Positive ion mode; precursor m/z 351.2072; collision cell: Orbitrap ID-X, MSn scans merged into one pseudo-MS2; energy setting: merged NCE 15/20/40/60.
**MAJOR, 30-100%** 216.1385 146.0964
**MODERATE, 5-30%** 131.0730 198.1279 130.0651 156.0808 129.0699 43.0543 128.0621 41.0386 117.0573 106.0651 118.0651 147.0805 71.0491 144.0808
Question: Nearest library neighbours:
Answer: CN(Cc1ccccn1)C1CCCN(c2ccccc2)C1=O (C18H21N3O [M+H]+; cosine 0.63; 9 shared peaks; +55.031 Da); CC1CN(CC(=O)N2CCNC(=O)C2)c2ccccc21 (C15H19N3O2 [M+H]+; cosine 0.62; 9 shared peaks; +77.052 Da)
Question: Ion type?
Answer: [M+H]+
Question: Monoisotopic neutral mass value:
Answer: 350.1994
Question: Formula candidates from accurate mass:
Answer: C9H25F3N8O3 (-0.7 ppm), C22H26N2O2 (+1.4 ppm), C19H30ClF3 (+3.2 ppm), C14H30N4O4S (+3.3 ppm), C12H27FN8OS (-3.8 ppm); 16 CHNOPSFCl formulas within 5 ppm
Question: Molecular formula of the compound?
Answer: C22H26N2O2
Question: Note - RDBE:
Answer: 11
Question: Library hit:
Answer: N-[2-methyl-1-(2-methylpropanoyl)-3,4-dihydro-2H-quinolin-4-yl]-N-phenylacetamide
Question: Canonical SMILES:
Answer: CC(=O)N(c1ccccc1)C1CC(C)N(C(=O)C(C)C)c2ccccc21
